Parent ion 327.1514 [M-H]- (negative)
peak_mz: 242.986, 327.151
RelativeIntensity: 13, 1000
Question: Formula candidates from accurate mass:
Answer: C19H21FN2O2 (-0.1 ppm), C12H29N2O4PS (+0.3 ppm), C10H23F2N6O2P (-0.4 ppm), C14H21F5N2O (+3.9 ppm), C11H28N4O3S2 (-4.9 ppm); 21 CHNOPSFCl formulas within 5 ppm
Question: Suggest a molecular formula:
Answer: C19H21FN2O2
Question: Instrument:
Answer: Orbitrap ID-X
Question: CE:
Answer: 20% (normalized)
